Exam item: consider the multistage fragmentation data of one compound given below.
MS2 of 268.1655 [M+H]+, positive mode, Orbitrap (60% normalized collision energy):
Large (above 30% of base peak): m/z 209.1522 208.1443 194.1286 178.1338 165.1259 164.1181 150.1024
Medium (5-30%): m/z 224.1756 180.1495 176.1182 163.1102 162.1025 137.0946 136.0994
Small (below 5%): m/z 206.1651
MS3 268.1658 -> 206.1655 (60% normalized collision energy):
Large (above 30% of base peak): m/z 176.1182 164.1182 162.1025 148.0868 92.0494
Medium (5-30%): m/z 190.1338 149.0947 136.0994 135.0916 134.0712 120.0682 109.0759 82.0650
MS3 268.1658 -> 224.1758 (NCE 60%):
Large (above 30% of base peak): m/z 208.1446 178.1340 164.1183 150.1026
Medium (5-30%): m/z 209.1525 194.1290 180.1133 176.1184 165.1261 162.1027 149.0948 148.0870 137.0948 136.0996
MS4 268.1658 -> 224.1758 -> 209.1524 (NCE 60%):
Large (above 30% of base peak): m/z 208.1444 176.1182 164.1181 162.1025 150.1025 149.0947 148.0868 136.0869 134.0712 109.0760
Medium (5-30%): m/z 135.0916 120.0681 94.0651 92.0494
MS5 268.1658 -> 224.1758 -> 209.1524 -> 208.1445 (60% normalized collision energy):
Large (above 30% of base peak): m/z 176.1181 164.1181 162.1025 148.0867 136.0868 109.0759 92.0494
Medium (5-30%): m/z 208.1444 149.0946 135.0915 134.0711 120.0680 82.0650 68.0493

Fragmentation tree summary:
C13H22N3O3+ -(CH2O3)-> C12H20N3+
C13H22N3O3+ -(CO2)-> C12H22N3O+ -(CH3)-> C11H19N3O+ -(H)-> C11H18N3O+
FORMULA: C13H21N3O3
SMILES: CCN(CCO)c1cc(C(C)(C)C)nc(C(=O)O)n1
